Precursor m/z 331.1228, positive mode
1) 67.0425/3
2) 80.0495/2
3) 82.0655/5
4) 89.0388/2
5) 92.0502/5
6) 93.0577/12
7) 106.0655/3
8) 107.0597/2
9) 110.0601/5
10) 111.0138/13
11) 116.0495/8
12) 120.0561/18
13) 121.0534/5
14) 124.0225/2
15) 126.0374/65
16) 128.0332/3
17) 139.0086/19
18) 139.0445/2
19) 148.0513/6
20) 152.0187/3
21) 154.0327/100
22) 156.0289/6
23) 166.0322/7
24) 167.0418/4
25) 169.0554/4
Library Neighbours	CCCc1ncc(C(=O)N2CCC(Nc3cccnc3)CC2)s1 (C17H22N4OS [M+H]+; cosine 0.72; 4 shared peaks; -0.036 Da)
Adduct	[M+H]+
Formula	C16H18N4O2S
Fragments	154.0327 C7H8NOS+, 126.0374 C6H8NS+, 120.0561 C6H6N3+
Groups	methoxy; aniline nitrogen; thioether; benzene ring; pyrazole
Smiles	COc1cc(SC)ccc1NCc1cc(-c2cnn(C)c2)no1
Name	2-methoxy-N-{[3-(1-methyl-1H-pyrazol-4-yl)-1,2-oxazol-5-yl]methyl}-4-(methylsulfanyl)aniline
Instrument	Bruker timsTOF Pro 2
Collision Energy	60 eV
Ccs	185.8
